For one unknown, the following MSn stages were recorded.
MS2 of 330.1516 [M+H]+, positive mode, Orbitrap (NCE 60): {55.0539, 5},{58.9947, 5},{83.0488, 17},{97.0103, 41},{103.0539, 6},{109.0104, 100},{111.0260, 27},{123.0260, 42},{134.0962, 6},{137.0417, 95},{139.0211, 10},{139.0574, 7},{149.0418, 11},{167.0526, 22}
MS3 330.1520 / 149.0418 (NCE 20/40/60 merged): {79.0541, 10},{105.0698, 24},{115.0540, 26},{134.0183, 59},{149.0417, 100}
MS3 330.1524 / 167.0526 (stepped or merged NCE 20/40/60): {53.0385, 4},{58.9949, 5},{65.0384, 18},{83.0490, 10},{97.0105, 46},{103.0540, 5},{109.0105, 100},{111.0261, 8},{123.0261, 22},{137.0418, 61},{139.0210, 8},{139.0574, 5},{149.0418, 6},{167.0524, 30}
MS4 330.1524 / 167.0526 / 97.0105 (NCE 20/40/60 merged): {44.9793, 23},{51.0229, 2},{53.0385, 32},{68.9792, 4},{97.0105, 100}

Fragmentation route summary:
C19H24NO2S+, minus C10H15NO2 gives C9H9S+
C19H24NO2S+, minus C10H13NO gives C9H11OS+, minus C4H6O gives C5H5S+
FORMULA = C19H23NO2S
SMILES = Cc1cc(C)c(NC(=O)C2(c3cccs3)CCOCC2)c(C)c1
